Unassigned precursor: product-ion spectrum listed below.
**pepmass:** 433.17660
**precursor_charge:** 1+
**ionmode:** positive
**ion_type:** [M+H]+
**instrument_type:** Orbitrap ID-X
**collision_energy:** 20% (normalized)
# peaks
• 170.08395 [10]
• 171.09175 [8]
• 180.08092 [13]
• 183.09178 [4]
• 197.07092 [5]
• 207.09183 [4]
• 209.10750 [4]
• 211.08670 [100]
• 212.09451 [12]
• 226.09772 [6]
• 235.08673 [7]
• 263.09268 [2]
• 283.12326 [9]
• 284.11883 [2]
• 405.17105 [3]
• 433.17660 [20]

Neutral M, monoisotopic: 432.1699
Ion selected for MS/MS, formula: C26H21N6O+
Fragment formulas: 212.09451 C13H12N2O+; 211.08670 C13H11N2O+; 197.07092 C12H9N2O+; 171.09175 C11H11N2+; 170.08395 C11H10N2+
The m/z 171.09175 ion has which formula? C11H11N2+
For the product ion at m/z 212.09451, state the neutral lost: C13H9N4
Top-ranked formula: C26H20N6O
What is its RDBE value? 20
Predicted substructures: amide, benzene ring, pyridine
Output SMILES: O=C(Cn1nnc(-c2ccncc2)c1-c1ccccc1)Nc1ccc(-c2ccccc2)cn1
What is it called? IWP-O1
